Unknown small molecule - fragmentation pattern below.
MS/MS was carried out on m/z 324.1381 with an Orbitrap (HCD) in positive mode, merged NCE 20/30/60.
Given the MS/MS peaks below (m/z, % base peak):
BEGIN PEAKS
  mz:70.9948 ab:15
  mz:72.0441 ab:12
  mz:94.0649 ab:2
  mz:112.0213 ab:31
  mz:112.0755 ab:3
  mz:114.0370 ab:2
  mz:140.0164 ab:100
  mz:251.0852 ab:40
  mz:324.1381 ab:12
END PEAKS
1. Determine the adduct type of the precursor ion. [M+H]+
2. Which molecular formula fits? C15H21N3O3S
3. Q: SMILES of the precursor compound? Cc1nc(C)c(C(=O)N2C(C(=O)N(C)C)CC3OCCC32)s1
